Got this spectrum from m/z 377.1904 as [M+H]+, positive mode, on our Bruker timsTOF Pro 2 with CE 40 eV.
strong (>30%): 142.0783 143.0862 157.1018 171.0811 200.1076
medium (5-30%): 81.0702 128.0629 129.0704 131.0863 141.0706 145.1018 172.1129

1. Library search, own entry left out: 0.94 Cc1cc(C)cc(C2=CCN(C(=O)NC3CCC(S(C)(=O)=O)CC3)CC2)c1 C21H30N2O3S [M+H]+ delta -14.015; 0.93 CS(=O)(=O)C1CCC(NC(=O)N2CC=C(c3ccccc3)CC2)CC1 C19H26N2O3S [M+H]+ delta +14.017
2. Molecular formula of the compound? C20H28N2O3S
3. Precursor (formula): C20H29N2O3S+
4. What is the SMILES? Cc1cccc(C2=CCN(C(=O)NC3CCC(S(C)(=O)=O)CC3)CC2)c1
5. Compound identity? N-(4-methanesulfonylcyclohexyl)-4-(3-methylphenyl)-1,2,3,6-tetrahydropyridine-1-carboxamide
